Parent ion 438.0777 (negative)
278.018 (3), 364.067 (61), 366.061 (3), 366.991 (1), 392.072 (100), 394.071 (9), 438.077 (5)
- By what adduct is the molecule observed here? [M+HCOO]-
- Which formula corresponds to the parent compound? C16H20BrN5O2
- Major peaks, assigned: 392.072 C16H19BrN5O2-
- Which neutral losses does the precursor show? CH2O2 (formic acid from the adduct) to 392.072
- What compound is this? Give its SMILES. NCCn1cc(C(=O)NC2(c3ccc(Br)cc3)CCOCC2)nn1
- MS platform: Bruker timsTOF Pro 2
- Collision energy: 20 eV
- Collision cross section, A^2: 195.6
